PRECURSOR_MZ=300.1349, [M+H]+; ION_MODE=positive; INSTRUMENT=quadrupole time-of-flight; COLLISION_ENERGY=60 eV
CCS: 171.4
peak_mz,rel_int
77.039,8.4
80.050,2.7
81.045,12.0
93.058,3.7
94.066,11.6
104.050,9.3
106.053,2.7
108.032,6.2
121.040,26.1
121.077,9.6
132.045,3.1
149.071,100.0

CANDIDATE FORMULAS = C16H17N3O3 (+2.1 ppm), C13H24ClF2NS (-3.3 ppm), C8H22ClN7OS (-6.3 ppm); 31 CHNOPSFCl formulas within 10 ppm
FORMULA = C16H17N3O3
PRECURSOR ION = C16H18N3O3+
SMILES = Cc1ccc(NC(=O)c2cnn3c2CCCC3)cc1C(=O)O
